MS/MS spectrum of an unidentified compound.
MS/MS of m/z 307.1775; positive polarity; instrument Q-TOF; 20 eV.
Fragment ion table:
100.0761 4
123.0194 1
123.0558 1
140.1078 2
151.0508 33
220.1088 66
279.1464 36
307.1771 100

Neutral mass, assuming [M+H]+: 307.1775 - 1.0073 = 306.1702 Da.
We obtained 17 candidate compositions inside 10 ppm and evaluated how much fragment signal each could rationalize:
C15H22N4O3 +3.4 ppm, 100%
C10H23ClN8O +6.2 ppm, 99%
C9H23N8O2P +6.7 ppm, 76%
In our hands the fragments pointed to C15H22N4O3: +3.4 ppm, RDBE 7.
Working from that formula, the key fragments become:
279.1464 C13H19N4O3+, loss of ethylene (C2H4)
220.1088 C11H14N3O2+, loss of morpholine (C4H9NO)
151.0508 C7H7N2O2+, loss of C8H16N2O
100.0761 C5H10NO+, loss of C10H13N3O2; methylene-morpholinium
Substructures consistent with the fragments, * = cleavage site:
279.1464 *Oc1cnc(C(=O)N2CCC(N3CCOCC3)C2)cn1
220.1088 *C1CCN(C(=O)c2cnc(OCC)cn2)C1
151.0508 *C(=O)c1cnc(OCC)cn1
100.0761 *C(*)N1CCOCC1
Record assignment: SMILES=n1cc(C(=O)N2CCC(N3CCOCC3)C2)ncc1OCC; formula=C15H22N4O3
